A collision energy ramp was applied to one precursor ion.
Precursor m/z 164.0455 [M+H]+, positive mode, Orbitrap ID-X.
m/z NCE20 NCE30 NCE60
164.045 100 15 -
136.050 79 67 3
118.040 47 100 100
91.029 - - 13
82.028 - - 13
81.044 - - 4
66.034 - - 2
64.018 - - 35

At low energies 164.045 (C7H6N3O2+) dominates the spectrum; 118.040 (C6H4N3+) does so at high energies.
Question: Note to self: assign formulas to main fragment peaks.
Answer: 136.050 C6H6N3O+, 118.040 C6H4N3+
Question: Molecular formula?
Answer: C7H5N3O2
Question: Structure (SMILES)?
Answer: O=C(O)c1ncnc2[nH]ccc12
Question: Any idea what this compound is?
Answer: 7H-PYRROLO[2,3-D]PYRIMIDINE-4-CARBOXYLIC ACID
